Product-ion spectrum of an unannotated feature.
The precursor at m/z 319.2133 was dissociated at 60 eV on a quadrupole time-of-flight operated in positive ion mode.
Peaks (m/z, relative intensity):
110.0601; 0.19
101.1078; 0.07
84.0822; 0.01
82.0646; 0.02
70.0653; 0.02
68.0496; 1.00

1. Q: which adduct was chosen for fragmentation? [M+H]+
2. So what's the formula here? C17H26N4O2
3. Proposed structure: Cc1noc(C)c1CN1CCN(Cc2c(C)noc2C)C(C)C1
